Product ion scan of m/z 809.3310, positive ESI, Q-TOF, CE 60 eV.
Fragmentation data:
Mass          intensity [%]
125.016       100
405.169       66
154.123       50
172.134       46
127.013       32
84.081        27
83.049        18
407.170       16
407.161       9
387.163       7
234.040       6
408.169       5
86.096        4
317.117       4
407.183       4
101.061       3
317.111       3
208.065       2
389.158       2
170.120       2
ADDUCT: [2M+H]+
FORMULA: C20H25ClN4O3
FRAGMENTS: 405.169 C20H26ClN4O3+; 317.117 C16H18ClN4O+; 172.134 C9H18NO2+; 154.123 C9H16NO+; 125.016 C7H6Cl+; 86.096 C5H12N+; 84.081 C5H10N+; 83.049 C5H7O+
DIAGNOSTIC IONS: 125.016 = chlorobenzyl
SMILES: CC1(C)CN(C(=O)Nc2cnn(Cc3ccc(Cl)cc3)c2)CC2(CCOC2)O1
